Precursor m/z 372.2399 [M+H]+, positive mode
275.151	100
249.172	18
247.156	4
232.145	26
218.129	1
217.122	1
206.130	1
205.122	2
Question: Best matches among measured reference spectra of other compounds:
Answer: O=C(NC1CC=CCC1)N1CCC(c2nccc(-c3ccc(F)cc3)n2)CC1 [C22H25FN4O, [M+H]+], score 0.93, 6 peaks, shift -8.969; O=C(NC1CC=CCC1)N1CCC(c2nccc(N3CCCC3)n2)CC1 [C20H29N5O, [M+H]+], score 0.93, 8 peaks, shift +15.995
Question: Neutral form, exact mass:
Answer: 371.2321
Question: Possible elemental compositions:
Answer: C12H31ClFN9O (+0.6 ppm), C20H29N5O2 (+1.3 ppm), C13H34FN7S2 (+6.8 ppm), C17H33N5O2S (-7.7 ppm); 30 CHNOPSFCl formulas within 10 ppm
Question: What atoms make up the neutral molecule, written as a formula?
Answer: C20H29N5O2
Question: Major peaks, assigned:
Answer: 275.151 C14H19N4O2+, 249.172 C13H21N4O+, 247.156 C13H19N4O+, 232.145 C13H18N3O+
Question: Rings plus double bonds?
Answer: 9
Question: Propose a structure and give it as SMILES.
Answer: O=C(NC1CC=CCC1)N1CCC(c2nccc(N3CCOCC3)n2)CC1
Question: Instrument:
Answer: Bruker timsTOF Pro 2
Question: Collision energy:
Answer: 40 eV
Question: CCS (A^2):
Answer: 195.8
